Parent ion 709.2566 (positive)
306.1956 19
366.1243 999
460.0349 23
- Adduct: [2M+Na]+
- Formula: C18H18FN3O3
- Give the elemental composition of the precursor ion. C36H36F2N6NaO6+
- Instrument: Bruker timsTOF Pro 2
- Collision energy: 60 eV
- Collision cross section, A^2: 263.1
